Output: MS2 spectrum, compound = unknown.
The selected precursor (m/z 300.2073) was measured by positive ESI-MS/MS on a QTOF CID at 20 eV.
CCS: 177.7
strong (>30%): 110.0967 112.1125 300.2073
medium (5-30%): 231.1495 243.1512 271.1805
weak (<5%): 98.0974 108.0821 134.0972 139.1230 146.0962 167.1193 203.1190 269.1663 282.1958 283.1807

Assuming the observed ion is [M+H]+, M is 300.2073 - 1.0073 = 299.2000 Da.
10 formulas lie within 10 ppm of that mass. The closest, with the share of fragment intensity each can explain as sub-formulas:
C18H25N3O +0.9 ppm, 100%
C15H26FN3O2 -2.9 ppm, 94%
C16H30NO2P -4.7 ppm, 96%
C11H22FN9 +6.0 ppm, 95%
Since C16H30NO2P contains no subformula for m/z 139.1230, and C18H25N3O yields C8H15N2+, the latter is preferred.
Best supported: C18H25N3O, mass error +0.9 ppm, RDBE 8.
Fragment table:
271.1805 C17H23N2O+, loss of CH3N
243.1512 C15H19N2O+, loss of C3H7N
231.1495 C14H19N2O+, loss of C4H7N
146.0962 C10H12N+, loss of C8H14N2O
139.1230 C8H15N2+, loss of C10H11NO
112.1125 C7H14N+, loss of C11H12N2O
110.0967 C7H12N+, loss of C11H14N2O
Substructures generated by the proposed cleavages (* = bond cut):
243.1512 *C(*)C1(NCC(=O)N2c3ccccc3CC2C)CC1
231.1495 *C1(NCC(=O)N2c3ccccc3CC2C)CC1
139.1230 *CNC1(C2CCNC2)CC1
112.1125 *C1(C2CCNC2)CC1
Result: 1-(2-methyl-2,3-dihydro-1H-indol-1-yl)-2-{[1-(pyrrolidin-3-yl)cyclopropyl]amino}ethan-1-one | C18H25N3O | c1cccc2c1CC(C)N2C(=O)CNC1(C2CCNC2)CC1
